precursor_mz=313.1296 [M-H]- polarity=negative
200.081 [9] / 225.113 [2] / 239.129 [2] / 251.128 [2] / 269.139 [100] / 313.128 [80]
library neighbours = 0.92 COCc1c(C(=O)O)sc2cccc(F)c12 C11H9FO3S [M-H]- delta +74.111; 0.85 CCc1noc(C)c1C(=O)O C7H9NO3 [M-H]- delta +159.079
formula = C16H18N4O3
fragments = 269.139 C15H17N4O-, 200.081 C11H10N3O-
smiles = Cc1cc(Nc2ccccc2C(=O)O)nc(N2CCOCC2)n1
name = 2-((6-Methyl-2-morpholin-4-ylpyrimidin-4-yl)amino)benzoic acid
instrument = Orbitrap ID-X
collision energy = NCE 20%
